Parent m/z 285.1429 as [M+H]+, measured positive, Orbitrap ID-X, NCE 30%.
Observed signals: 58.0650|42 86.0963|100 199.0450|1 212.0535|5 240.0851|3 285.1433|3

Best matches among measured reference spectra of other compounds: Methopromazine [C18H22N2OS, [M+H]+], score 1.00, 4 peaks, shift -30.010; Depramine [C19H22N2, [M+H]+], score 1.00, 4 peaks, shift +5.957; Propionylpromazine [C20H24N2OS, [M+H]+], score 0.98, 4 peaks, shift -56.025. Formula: C17H20N2S. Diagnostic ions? 58.0650 = dimethyliminium. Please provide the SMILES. CN(C)CCCN1c2ccccc2Sc2ccccc21. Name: promazine.
